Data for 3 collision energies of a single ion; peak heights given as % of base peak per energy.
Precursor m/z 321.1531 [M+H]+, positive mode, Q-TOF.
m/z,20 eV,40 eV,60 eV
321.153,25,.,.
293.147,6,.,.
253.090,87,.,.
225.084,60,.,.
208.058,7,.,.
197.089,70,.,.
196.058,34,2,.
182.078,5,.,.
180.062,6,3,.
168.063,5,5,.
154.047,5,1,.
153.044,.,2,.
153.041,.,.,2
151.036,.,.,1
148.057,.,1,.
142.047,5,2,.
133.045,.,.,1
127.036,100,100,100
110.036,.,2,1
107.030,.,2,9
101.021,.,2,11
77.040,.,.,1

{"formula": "C16H18F2N4O", "smiles": "Cc1n[nH]nc1C(=O)N(Cc1cc(F)ccc1F)C1CCCC1"}
